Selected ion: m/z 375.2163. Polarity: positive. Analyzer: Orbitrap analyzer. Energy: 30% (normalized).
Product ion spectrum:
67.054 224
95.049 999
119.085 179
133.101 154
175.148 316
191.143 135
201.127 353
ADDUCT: [M+H-2H2O]+
FORMULA: C22H34O7
CLASS: Lipids and lipid-like molecules / Prenol lipids
SMILES: C(C)(=O)OC1C(O)C2(C)OC(C)(C=C)CC(=O)C2(O)C2(C)C(O)CCC(C)(C)C12
NAME: Isoforskolin
